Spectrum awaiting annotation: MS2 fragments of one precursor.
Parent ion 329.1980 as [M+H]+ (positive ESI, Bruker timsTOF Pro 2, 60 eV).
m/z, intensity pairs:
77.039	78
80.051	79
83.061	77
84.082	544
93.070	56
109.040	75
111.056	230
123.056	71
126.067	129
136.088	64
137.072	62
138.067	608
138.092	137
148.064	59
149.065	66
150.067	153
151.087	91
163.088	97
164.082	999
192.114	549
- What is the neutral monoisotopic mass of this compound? 328.1899
- What's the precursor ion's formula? C18H25N4O2+
- Interpreted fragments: 192.114 C10H14N3O+; 164.082 C8H10N3O+; 138.067 C6H8N3O+; 111.056 C5H7N2O+; 84.082 C5H10N+
- Looking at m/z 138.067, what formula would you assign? C6H8N3O+
- From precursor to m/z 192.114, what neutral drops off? C8H11NO
- Notable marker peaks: 84.082 = tetrahydropyridinium (piperidine type)
- Give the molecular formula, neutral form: C18H24N4O2
- rdbe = 9
- Groups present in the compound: amide, aniline nitrogen, piperidine
- Connectivity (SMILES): Cn1ccnc(N2CCCC(NC(=O)C3CC4C=CC3C4)C2)c1=O
